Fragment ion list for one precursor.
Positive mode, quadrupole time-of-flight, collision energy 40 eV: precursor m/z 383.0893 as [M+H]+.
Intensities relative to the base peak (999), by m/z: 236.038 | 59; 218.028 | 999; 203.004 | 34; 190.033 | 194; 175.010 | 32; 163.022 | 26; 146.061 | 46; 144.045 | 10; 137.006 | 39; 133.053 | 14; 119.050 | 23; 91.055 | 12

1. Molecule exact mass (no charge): 382.0810
2. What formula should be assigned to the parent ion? C20H19N2O2S2+
3. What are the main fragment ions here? 218.028 C11H8NO2S+, 203.004 C10H5NO2S+, 190.033 C10H8NOS+, 175.010 C9H5NOS+, 146.061 C9H8NO+
4. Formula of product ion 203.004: C10H5NO2S+
5. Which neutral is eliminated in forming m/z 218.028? C9H11NS
6. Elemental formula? C20H18N2O2S2
7. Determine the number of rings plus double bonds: 13
8. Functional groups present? amide; methoxy; thioether; benzene ring; thiazole
9. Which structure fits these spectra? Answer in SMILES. COc1ccccc1-c1nc(C(=O)N2c3ccccc3SCC2C)cs1
